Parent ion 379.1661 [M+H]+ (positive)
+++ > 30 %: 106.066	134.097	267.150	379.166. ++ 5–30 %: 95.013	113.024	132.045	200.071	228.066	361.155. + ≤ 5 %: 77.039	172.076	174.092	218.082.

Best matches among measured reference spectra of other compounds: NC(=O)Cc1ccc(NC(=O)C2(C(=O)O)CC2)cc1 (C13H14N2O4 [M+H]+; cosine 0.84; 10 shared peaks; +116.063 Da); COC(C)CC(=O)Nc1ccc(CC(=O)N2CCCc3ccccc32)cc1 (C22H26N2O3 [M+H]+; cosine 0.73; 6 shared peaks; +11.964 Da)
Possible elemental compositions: C22H22N2O4 (+2.3 ppm), C21H27ClO4 (-2.5 ppm), C16H24F2N2O6 (-3.8 ppm), C10H22F4N8OS (+3.9 ppm), C13H29F2N2O4PS (+9.1 ppm); 101 CHNOPSFCl formulas within 10 ppm
Molecular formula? C22H22N2O4
Identify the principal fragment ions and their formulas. 267.150 C17H19N2O+; 134.097 C9H12N+; 106.066 C7H8N+
Key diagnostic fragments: 77.039 = phenyl
Substructures: carboxylic acid, amide, benzene ring
Deduced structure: O=C(Cc1ccc(NC(=O)C2(C(=O)O)CC2)cc1)N1CCCc2ccccc21
MS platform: Bruker timsTOF Pro 2
CE: stepped 20/40/60 eV
Collision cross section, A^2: 200.2
